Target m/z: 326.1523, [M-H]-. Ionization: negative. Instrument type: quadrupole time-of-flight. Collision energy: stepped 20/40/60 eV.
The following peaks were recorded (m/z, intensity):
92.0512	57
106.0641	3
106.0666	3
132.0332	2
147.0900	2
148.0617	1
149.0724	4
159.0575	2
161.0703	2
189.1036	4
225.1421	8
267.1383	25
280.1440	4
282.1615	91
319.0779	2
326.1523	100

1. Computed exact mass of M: 327.1583
2. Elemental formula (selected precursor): C18H20N3O3-
3. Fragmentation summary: 282.1615 C17H20N3O-; 280.1440 C17H18N3O-; 225.1421 C15H17N2-; 149.0724 C8H9N2O-; 92.0512 C6H6N-
4. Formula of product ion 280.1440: C17H18N3O-
5. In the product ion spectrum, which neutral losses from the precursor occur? CO2 (carbon dioxide) to 282.1615; CH2O2 (formic acid (or H2O + CO)) to 280.1440
6. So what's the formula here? C18H21N3O3
7. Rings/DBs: 10
8. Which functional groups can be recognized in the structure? carboxylic acid; amide; aniline nitrogen; benzene ring; pyridine
9. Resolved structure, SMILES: Cc1ncc(C(=O)O)cc1C(=O)N(C)Cc1ccccc1N(C)C
